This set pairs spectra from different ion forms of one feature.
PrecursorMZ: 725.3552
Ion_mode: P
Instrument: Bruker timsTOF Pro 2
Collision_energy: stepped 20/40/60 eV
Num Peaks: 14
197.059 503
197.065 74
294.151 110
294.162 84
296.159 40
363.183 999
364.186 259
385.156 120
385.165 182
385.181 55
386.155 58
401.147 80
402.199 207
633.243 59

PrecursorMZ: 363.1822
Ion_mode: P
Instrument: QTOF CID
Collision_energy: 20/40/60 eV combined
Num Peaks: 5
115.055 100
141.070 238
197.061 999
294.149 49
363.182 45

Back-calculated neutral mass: 362.1740 from 725.3552 as [2M+H]+; 362.1749 from 363.1822 as [M+H]+.
1. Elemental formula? C21H22N4O2
2. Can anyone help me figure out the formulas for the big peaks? from the [2M+H]+ precursor, 363.183 C21H23N4O2+; 294.151 C19H20NO2+; 197.059 C13H9O2+
3. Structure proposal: O=C(c1ccc(Oc2ccccc2)cc1)N1CCCC(Cn2ccnn2)C1
4. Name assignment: 1-(4-phenoxybenzoyl)-3-[(1H-1,2,3-triazol-1-yl)methyl]piperidine
